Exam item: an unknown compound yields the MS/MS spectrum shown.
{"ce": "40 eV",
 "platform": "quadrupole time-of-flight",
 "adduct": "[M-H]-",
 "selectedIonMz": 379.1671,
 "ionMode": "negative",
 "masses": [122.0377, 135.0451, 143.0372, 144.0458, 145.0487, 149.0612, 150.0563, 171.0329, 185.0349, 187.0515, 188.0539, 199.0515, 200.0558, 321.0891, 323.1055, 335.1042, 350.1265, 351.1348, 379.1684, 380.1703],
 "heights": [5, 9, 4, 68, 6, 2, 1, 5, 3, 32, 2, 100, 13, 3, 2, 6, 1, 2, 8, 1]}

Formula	C22H24N2O4
Smiles	CCOc1ccc(CCNC(=O)c2c[nH]c(=O)c3ccccc23)cc1OCC
Name	N-[2-(3,4-diethoxyphenyl)ethyl]-1-oxo-1,2-dihydroisoquinoline-4-carboxamide
